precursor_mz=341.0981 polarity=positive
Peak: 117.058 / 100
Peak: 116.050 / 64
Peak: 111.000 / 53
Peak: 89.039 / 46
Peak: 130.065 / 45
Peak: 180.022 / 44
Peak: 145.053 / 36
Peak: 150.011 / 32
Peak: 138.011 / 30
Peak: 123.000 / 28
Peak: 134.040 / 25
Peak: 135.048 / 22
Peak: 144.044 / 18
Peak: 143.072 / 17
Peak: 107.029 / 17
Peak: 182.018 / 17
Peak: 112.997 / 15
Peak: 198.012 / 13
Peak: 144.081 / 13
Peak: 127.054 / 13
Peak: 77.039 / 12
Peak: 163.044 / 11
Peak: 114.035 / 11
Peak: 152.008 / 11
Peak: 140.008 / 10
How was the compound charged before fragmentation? [M+H]+
So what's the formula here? C15H15ClF2N4O
Which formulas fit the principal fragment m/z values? 114.035 C5H5FNO+, 111.000 C6H4Cl+, 77.039 C6H5+
Tentative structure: O=C(c1cn(-c2ccccc2Cl)nn1)N1CCCCC1C(F)F
Which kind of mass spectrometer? Bruker timsTOF Pro 2
Collision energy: 60 eV
CCS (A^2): 172.9
